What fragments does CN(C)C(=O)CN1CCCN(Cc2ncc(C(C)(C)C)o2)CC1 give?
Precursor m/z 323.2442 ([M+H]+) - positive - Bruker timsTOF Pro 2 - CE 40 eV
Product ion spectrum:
82.0651 18 C5H8N+
84.0810 18 C5H10N+
94.0652 9 C6H8N+
96.0800 52 C6H10N+
111.0918 7 C6H11N2+
112.0994 66 C6H12N2+
124.0762 15 C7H10NO+
125.1076 78 C7H13N2+
127.0885 7 C6H11N2O+
129.1025 100 C6H13N2O+
138.0918 31 C8H12NO+
141.1032 51 C7H13N2O+
153.1024 30 C8H13N2O+
155.1188 55 C8H15N2O+
167.1188 4 C9H15N2O+
179.1206 4 C10H15N2O+
181.1346 11 C10H17N2O+
193.1351 4 C11H17N2O+
198.1606 94 C10H20N3O+
250.1921 4 C14H24N3O+
CCS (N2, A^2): 182.7
